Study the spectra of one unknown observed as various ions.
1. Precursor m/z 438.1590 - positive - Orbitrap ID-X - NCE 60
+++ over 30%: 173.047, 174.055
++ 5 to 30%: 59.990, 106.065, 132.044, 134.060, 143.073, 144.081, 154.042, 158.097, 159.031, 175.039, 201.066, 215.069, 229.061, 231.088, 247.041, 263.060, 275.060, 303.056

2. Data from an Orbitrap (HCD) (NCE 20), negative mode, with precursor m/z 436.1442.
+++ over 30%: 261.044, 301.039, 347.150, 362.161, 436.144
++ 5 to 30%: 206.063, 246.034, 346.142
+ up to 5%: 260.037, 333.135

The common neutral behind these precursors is 437.1517 from 438.1590 as [M+H]+, 437.1515 from 436.1442 as [M-H]-.
Formula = C22H23N5O3S
Fragments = from the [M+H]+ precursor, 263.060 C11H11N4O2S+; 143.073 C10H9N+; 134.060 C8H8NO+; 106.065 C7H8N+; 59.990 CH2NS+
Smiles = o1c(-c2nnc(SCC(=O)Nc3ccccc3C(C)C)n2N)cc2cccc(OC)c12
